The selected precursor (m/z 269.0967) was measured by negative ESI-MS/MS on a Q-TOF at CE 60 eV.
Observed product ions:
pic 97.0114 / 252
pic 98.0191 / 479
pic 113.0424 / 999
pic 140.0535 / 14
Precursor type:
[M-H]-
How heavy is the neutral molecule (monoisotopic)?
270.1038
Parent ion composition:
C12H17N2O3S-
Elemental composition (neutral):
C12H18N2O3S
DBE:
5
Which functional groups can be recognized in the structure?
carboxylic acid; amide; thiazole
Report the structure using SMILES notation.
CCC(NC(=O)c1scnc1C(C)(C)C)C(=O)O
